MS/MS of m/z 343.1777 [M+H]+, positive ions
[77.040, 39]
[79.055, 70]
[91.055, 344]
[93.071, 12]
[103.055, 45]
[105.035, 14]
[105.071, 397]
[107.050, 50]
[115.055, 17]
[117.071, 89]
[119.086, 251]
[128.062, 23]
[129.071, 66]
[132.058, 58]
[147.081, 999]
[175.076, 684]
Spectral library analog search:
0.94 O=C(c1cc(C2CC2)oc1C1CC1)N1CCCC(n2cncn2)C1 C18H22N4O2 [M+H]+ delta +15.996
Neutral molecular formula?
C18H22N4O3
Please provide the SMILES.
Cn1cnnc1C1CN(C(=O)c2cc(C3CC3)oc2C2CC2)CCO1
Any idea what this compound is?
4-(2,5-dicyclopropylfuran-3-carbonyl)-2-(4-methyl-4H-1,2,4-triazol-3-yl)morpholine
Instrument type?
Bruker timsTOF Pro 2
Which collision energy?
40 eV
CCS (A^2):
184.1
